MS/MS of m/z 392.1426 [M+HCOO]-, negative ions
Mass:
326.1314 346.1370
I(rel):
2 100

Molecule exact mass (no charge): 347.1445
Formula: C18H19F2N3O2
Annotate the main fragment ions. 346.1370 C18H18F2N3O2-
Structure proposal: O=C(Nc1cccc(Cn2cccnc2=O)c1)C1CCCC(F)(F)C1
MS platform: Orbitrap ID-X
Collision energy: NCE 15
